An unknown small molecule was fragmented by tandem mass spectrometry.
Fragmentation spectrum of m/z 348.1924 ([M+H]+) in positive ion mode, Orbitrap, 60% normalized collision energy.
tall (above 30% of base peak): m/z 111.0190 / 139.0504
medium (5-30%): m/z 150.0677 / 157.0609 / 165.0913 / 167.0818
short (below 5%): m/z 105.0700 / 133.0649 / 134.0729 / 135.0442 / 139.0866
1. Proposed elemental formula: C18H25N3O4
2. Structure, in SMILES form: c1(OC)cc(CCNC(=O)c2cn(CC)nc2OCC)ccc1OC
